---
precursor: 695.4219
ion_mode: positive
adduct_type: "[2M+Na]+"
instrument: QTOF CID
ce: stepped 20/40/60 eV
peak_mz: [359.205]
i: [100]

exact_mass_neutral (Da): 336.2161. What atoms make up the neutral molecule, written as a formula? C17H28N4O3. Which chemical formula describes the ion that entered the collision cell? C34H56N8NaO6+. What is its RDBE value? 6.
